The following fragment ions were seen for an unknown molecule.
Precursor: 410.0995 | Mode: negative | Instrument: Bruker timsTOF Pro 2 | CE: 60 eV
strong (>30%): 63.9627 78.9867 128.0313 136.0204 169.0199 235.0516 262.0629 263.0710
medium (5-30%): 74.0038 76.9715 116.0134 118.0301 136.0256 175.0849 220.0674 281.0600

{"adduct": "[M-H]-", "neutral_mass": "411.1064", "precursor_ion": "C18H18F2N3O4S-", "formula": "C18H19F2N3O4S", "smiles": "CCN(CC(=O)Nc1c(F)cccc1F)C(=O)c1cccc(NS(C)(=O)=O)c1"}
